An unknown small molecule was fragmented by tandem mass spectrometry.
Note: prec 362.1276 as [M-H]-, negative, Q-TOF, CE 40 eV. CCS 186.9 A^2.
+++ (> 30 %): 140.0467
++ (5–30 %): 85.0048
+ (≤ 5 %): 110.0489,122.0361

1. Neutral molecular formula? C16H18FN5O4
2. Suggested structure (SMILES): CCc1[nH]nc(C(=O)NCC(Cc2ccc(F)cc2)C(N)=O)c1[N+](=O)[O-]
3. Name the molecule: 3-[(5-ethyl-4-nitro-1H-pyrazol-3-yl)formamido]-2-[(4-fluorophenyl)methyl]propanamide
